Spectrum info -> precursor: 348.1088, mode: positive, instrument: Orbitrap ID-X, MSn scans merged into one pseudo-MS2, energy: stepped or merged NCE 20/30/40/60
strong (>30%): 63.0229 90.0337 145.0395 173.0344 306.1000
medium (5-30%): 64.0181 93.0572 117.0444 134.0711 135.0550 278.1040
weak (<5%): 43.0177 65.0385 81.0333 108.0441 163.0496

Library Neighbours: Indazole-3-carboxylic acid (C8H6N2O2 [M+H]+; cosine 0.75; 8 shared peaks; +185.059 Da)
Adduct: [M+H]+
Neutral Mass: 347.1018
Candidate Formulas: C18H13N5O3 (-0.9 ppm), C17H21Cl2F2N (-1.1 ppm), C13H13F4N5O2 (+2.8 ppm), C9H22ClN5O5S (-4.3 ppm); 40 CHNOPSFCl formulas within 5 ppm
Formula: C18H13N5O3
Fragments: 306.1000 C16H12N5O2+, 173.0344 C9H5N2O2+, 145.0395 C8H5N2O+, 134.0711 C7H8N3+, 117.0444 C7H5N2+, 93.0572 C6H7N+, 90.0337 C6H4N+
Rdbe: 15
Smiles: Cc1nc(-c2cccc(NC(=O)c3ccc(-c4ncon4)cc3)c2)no1
